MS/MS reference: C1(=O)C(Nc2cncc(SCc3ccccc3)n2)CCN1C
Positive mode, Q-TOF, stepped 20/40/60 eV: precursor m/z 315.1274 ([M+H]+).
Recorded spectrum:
- 91.0554 | 50 (C7H7+);
- 112.0101 | 4 (C4H4N2S+);
- 128.0284 | 8 (C4H6N3S+);
- 152.0289 | 3 (C6H6N3S+);
- 181.0313 | 7 (C7H7N3OS+);
- 184.0878 | 2;
- 244.0914 | 12 (C13H14N3S+);
- 272.0864 | 3 (C14H14N3OS+);
- 282.1483 | 3;
- 315.1281 | 100 (C16H19N4OS+)
